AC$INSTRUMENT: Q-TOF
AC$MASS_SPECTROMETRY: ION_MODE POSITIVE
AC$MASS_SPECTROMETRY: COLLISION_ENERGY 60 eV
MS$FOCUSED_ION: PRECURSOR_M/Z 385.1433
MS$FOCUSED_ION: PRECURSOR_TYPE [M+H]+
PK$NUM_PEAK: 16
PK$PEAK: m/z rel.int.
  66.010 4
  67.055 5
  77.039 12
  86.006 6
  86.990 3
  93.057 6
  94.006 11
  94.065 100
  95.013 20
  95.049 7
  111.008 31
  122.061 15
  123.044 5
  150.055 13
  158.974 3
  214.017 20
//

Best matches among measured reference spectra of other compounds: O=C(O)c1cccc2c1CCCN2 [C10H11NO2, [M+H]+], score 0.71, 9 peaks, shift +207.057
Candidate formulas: C17H24N2O6S (+1.3 ppm), C25H21ClN2 (-8.6 ppm), C12H22ClFN6O5 (+9.4 ppm), C20H18F2N4O2 (-9.8 ppm); 128 CHNOPSFCl formulas within 10 ppm
Which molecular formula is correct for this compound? C17H24N2O6S
Peak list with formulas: 214.017 C8H8NO4S+, 150.055 C8H8NO2+, 122.061 C7H8NO+, 111.008 C5H3O3+, 95.049 C6H7O+, 95.013 C5H3O2+, 94.065 C6H8N+, 94.006 C5H2O2+
What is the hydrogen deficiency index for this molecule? 7
Write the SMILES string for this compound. O=C(COC(=O)c1ccc(S(=O)(=O)NC2CC2)o1)NC1CCCCCC1
Proper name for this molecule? (cycloheptylcarbamoyl)methyl 5-(cyclopropylsulfamoyl)furan-2-carboxylate
